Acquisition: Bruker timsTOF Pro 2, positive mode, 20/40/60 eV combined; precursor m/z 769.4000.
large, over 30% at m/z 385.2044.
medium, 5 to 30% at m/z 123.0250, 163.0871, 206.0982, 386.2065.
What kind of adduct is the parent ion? [2M+H]+
Elemental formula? C21H25FN4O2
Annotated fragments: 163.0871 C9H11N2O+
Compound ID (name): N-[1-(2-fluorobenzoyl)piperidin-4-yl]-5-methyl-4,5,6,7-tetrahydro-2H-indazole-3-carboxamide
Assigned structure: CC1CCc2n[nH]c(C(=O)NC3CCN(C(=O)c4ccccc4F)CC3)c2C1
